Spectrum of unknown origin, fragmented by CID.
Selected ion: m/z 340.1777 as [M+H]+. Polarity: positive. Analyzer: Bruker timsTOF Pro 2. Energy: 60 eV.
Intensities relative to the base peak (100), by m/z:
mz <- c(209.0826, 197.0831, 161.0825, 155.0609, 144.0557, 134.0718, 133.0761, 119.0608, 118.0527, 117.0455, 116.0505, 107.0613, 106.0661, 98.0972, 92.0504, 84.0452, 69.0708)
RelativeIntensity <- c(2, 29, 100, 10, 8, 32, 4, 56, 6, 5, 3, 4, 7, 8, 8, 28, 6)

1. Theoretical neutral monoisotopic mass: 339.1695
2. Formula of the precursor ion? C18H22N5O2+
3. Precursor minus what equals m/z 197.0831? C7H13NO2
4. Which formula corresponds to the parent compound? C18H21N5O2
5. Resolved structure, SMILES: O=C(Nc1ccccc1-c1nnc[nH]1)C1CC(=O)N(C2CCCC2)C1
6. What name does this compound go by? 1-cyclopentyl-5-oxo-N-[2-(4H-1,2,4-triazol-3-yl)phenyl]pyrrolidine-3-carboxamide
